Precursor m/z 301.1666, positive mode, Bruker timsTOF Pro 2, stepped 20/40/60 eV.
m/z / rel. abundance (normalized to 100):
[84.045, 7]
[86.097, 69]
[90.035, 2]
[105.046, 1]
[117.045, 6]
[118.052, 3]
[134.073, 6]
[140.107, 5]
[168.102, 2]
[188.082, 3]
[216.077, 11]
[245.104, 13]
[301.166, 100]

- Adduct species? [M+H]+
- Write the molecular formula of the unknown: C16H20N4O2
- SMILES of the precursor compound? CC(C)CN1CC(C(=O)NCc2cncc(C#N)c2)CC1=O
